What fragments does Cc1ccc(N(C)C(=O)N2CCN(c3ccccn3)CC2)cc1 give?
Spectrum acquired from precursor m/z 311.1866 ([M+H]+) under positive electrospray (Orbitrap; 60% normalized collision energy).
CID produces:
120.0806	100	C8H10N+
121.0759	49	C7H9N2+
147.0916	45	C9H11N2+
148.0869	35	C8H10N3+
96.0442	18	C5H6NO+
190.0976	18	C10H12N3O+
70.0286	12	C3H4NO+
148.0754	11	C9H10NO+
119.0603	11	C7H7N2+
132.0681	10	C8H8N2+
91.0541	7	C7H7+
94.0649	5
93.0697	4	C7H9+
95.0602	3	C5H7N2+
105.0446	3	C6H5N2+
107.0490	3
